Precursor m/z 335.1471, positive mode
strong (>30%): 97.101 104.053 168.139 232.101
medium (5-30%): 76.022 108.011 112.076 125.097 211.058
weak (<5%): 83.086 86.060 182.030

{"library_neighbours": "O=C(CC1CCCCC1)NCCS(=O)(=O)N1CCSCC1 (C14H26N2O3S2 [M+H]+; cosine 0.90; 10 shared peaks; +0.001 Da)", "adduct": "[M+H]+", "neutral_mass": "334.1385", "candidate_formulas": "C14H26N2O3S2 (+4.0 ppm), C9H19ClN10O2 (+5.2 ppm), C15H19FN6S (+6.7 ppm); 58 CHNOPSFCl formulas within 10 ppm", "formula": "C14H26N2O3S2", "precursor_ion": "C14H27N2O3S2+", "name": "2-(3,3-dimethylcyclobutyl)-N-[2-(thiomorpholine-4-sulfonyl)ethyl]acetamide", "smiles": "CC1(C)CC(CC(=O)NCCS(=O)(=O)N2CCSCC2)C1", "instrument": "Bruker timsTOF Pro 2", "collision_energy": "40 eV", "ccs": "184.1"}
